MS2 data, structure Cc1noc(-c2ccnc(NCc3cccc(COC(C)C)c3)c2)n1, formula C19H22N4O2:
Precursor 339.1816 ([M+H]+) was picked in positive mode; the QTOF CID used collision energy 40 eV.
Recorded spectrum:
strong (>30%): 105.0704 [C8H9+] 279.1246 [C16H15N4O+]
medium (5-30%): 77.0395 [C6H5+] 79.0552 [C6H7+] 103.0549 [C8H7+] 131.0245 [C7H3N2O+] 160.0512 [C8H6N3O+] 189.0779 [C9H9N4O+] 195.0921 [C13H11N2+] 196.1001 [C13H12N2+] 223.0851 263.0942 [C15H11N4O+]
weak (<5%): 168.0813 [C12H10N+] 278.1167
CCS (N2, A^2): 187.0
